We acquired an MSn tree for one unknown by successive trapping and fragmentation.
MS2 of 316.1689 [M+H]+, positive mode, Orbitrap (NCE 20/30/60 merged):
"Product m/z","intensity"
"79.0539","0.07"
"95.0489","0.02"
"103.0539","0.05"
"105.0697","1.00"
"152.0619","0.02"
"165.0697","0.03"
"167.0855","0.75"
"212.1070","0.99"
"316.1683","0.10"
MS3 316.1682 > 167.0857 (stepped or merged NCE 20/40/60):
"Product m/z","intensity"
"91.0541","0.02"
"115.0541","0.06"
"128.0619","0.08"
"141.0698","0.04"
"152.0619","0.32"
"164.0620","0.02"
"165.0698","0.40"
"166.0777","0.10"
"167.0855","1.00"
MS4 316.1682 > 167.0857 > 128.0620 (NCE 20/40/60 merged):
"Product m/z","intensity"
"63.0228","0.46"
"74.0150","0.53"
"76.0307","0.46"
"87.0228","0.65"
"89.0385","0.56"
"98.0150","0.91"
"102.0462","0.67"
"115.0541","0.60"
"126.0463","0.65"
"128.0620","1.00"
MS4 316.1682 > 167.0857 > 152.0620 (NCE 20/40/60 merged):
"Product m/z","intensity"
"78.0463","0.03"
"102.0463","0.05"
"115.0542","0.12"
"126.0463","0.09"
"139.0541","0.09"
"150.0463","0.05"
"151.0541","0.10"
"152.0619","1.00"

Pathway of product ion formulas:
C22H22NO+ -(C9H11NO)-> C13H11+ -(C3H3)-> C10H8+
C22H22NO+ -(C9H11NO)-> C13H11+ -(CH3)-> C12H8+
So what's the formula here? C22H21NO
SMILES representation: CC(NC(=O)Cc1ccc(-c2ccccc2)cc1)c1ccccc1
